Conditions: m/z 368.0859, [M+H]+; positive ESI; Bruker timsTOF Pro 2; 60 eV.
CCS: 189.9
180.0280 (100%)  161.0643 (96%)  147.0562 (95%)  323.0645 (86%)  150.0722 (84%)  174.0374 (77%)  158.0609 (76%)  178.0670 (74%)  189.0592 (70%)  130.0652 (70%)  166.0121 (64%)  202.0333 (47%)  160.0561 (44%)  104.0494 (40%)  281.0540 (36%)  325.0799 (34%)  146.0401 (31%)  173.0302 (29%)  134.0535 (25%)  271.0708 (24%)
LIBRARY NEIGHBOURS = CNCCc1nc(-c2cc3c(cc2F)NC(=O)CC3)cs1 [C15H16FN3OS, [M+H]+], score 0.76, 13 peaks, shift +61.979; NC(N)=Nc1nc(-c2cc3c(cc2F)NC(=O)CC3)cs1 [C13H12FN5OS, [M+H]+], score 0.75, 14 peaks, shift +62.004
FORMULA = C19H14FN3O2S
FRAGMENTS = 325.0799 C18H14FN2OS+; 323.0645 C18H12FN2OS+; 281.0540 C16H10FN2S+; 130.0652 C9H8N+; 104.0494 C7H6N+
SMILES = s1cc(-c2cc3c(cc2F)NC(=O)CC3)nc1-c1cccc(C(N)=O)c1
NAME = 3-[4-(7-fluoro-2-oxo-1,2,3,4-tetrahydroquinolin-6-yl)-1,3-thiazol-2-yl]benzamide
